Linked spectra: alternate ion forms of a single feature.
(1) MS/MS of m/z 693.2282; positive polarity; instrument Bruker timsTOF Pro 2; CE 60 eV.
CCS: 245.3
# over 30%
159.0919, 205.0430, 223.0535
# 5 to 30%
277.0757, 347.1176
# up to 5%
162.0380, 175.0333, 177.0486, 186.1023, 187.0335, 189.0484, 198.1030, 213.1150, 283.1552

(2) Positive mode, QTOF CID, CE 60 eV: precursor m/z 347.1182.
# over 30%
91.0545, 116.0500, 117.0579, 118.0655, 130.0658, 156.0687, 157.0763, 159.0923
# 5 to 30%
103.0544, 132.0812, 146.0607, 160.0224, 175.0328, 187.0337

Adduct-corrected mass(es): 346.1105 from 693.2282 as [2M+H]+; 346.1109 from 347.1182 as [M+H]+.
Question: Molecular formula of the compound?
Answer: C16H18N4O3S
Question: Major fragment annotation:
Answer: from the [M+H]+ precursor, 187.0337 C10H7N2S+, 175.0328 C9H7N2S+, 159.0923 C10H11N2+, 157.0763 C10H9N2+, 91.0545 C7H7+
Question: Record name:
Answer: 3-({[1-(2-methylphenyl)-1H-imidazol-2-yl]sulfonyl}methyl)-5-(propan-2-yl)-1,2,4-oxadiazole
Question: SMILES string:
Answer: Cc1ccccc1-n1ccnc1S(=O)(=O)Cc1noc(C(C)C)n1
